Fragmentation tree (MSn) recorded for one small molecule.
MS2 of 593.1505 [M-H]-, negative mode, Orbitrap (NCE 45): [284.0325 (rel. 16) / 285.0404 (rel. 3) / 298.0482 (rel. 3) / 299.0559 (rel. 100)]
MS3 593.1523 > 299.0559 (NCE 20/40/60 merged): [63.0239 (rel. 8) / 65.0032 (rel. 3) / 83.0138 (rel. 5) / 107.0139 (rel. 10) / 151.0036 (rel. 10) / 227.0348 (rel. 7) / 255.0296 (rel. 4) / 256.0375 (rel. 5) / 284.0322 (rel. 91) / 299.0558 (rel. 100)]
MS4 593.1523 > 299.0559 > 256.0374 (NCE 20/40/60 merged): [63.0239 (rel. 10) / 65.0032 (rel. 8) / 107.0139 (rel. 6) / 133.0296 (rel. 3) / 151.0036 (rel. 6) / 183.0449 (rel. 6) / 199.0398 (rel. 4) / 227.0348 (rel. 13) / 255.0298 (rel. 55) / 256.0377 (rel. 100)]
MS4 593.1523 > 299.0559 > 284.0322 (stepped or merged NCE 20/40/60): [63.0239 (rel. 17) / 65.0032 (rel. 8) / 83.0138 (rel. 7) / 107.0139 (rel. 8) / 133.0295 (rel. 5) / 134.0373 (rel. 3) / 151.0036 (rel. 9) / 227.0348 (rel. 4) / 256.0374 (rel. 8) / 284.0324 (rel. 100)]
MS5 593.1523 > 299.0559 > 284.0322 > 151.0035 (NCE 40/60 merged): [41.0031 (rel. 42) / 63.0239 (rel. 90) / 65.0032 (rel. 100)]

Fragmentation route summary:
C27H29O15- -(C11H18O9)-> C16H11O6- -(C2H3O)-> C14H8O5-
C27H29O15- -(C11H18O9)-> C16H11O6- -(CH3)-> C15H8O6-
Question: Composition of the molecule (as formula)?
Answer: C27H30O15
Question: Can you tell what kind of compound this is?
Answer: Phenylpropanoids and polyketides / Flavonoids
Question: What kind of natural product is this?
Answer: Shikimates and Phenylpropanoids / Flavonoids / Flavones
Question: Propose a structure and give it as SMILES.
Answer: COc1cc(-c2cc(=O)c3c(O)cc(OC4OC(CO)C(O)C(O)C4OC4OCC(O)(CO)C4O)cc3o2)ccc1O
Question: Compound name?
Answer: 3'-Methoxyapiin
